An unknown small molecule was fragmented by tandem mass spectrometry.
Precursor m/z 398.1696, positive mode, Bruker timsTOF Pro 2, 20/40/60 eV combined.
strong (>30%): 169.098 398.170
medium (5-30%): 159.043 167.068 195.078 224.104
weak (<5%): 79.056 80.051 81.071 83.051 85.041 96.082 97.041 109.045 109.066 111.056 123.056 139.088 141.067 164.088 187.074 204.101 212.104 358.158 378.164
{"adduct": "[M+H]+", "neutral_mass": "397.1613", "precursor_ion": "C19H23F3N3O3+", "fragments": "378.164 C19H22F2N3O3+, 224.104 C10H14N3O3+, 212.104 C9H14N3O3+, 195.078 C9H11N2O3+, 159.043 C8H6F3+", "neutral_losses": "FH (hydrogen fluoride) to 378.164", "formula": "C19H22F3N3O3", "rdbe": "9", "groups": "urea, benzene ring, trifluoromethyl", "smiles": "CC(CNC(=O)Nc1cc(C2CCOCC2)on1)c1ccc(C(F)(F)F)cc1", "name": "3-[5-(oxan-4-yl)-1,2-oxazol-3-yl]-1-{2-[4-(trifluoromethyl)phenyl]propyl}urea"}
